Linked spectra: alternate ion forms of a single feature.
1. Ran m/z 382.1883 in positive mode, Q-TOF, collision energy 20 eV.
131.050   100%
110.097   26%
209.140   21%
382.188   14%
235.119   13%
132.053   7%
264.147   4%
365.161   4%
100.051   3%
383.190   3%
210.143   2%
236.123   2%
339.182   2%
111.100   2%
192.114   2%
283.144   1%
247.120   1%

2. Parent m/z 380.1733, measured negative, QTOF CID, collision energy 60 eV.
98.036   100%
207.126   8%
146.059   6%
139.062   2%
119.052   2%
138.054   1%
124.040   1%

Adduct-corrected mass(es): 381.1810 from 382.1883 as [M+H]+, 381.1806 from 380.1733 as [M-H]-.
FORMULA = C20H23N5O3
FRAGMENTS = from the [M+H]+ precursor, 264.147 C12H18N5O2+; 235.119 C11H15N4O2+; 209.140 C10H17N4O+; 131.050 C9H7O+; 110.097 C7H12N+
SMILES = Cn1c(C2C(C3CC3)CCN2C(=O)NCc2cc3ccccc3o2)n[nH]c1=O
